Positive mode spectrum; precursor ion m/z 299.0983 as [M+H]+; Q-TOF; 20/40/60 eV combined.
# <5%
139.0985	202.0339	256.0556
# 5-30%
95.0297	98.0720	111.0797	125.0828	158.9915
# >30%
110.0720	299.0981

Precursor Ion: C12H16FN4O2S+
Fragments: 158.9915 C6H4FO2S+, 98.0720 C4H8N3+, 95.0297 C6H4F+
Formula: C12H15FN4O2S
Name: N-[(4,5-dimethyl-4H-1,2,4-triazol-3-yl)methyl]-3-fluoro-N-methylbenzene-1-sulfonamide
Smiles: Cc1nnc(CN(C)S(=O)(=O)c2cccc(F)c2)n1C
